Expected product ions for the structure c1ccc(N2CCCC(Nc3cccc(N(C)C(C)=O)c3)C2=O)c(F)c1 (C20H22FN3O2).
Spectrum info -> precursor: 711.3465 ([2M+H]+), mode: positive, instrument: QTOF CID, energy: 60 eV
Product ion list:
intense (> 30 %): m/z 164.087 [C10H11FN+], 217.134 [C13H17N2O+]
moderate (5–30 %): m/z 356.177 [C20H23FN3O2+]
faint (≤ 5 %): m/z 338.166 [C20H21FN3O+], 165.103
Ion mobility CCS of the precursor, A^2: 251.4
